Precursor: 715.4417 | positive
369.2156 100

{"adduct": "[2M+Na]+", "formula": "C20H30N2O3", "instrument": "Bruker timsTOF Pro 2", "collision_energy": "40 eV", "ccs": "284.1"}
